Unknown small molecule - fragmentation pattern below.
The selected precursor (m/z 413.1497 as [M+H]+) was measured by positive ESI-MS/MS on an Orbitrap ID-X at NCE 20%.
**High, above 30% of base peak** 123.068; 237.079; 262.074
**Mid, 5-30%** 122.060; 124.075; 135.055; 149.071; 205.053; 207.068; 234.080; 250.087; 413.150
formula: C20H21ClN6O2
smiles: COc1ccc(-n2nnc(C(=O)N3CCN(c4cc(Cl)ccc4C)CC3)n2)cc1
